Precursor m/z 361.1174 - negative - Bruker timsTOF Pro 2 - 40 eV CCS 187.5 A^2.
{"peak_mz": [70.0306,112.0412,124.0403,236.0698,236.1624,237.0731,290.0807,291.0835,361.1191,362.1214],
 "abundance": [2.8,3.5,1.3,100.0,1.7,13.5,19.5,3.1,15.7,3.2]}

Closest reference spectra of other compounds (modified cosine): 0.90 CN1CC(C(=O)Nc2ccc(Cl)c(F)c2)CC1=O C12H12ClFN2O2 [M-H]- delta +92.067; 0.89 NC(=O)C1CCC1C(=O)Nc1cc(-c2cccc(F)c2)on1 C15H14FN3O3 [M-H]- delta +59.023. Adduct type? [M-H]-. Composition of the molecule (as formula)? C19H17F3N2O2. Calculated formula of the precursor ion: C19H16F3N2O2-. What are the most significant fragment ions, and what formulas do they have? 290.0807 C16H11F3NO-, 236.0698 C13H9F3N-, 112.0412 C5H6NO2-. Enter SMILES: C(F)(F)(F)c1cc(NC(=O)C2CCC(=O)NC2)ccc1-c1ccccc1.
